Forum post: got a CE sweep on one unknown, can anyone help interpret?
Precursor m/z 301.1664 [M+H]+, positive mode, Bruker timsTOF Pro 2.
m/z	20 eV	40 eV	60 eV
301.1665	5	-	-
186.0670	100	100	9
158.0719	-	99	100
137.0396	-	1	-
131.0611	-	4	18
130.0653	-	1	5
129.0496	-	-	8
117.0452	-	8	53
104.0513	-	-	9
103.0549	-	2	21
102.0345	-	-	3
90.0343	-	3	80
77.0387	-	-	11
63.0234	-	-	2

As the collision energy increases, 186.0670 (C10H8N3O+) gives way to 158.0719 (C9H8N3+) as the dominant ion.
1. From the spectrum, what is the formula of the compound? C16H20N4O2
2. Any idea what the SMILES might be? CCOC1CC(NC(=O)c2ccc(-c3nnc(C)[nH]3)cc2)C1
